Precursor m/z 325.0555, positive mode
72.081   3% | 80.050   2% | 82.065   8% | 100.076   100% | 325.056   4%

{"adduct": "[M+H]+", "formula": "C14H17BrN2O2", "precursor_ion": "C14H18BrN2O2+", "smiles": "CC1OCCNC1C(=O)N1CCc2cc(Br)ccc21", "name": "5-bromo-1-[(2R,3S)-2-methylmorpholine-3-carbonyl]-2,3-dihydro-1H-indole", "instrument": "Bruker timsTOF Pro 2", "collision_energy": "stepped 20/40/60 eV", "ccs": "170.3"}
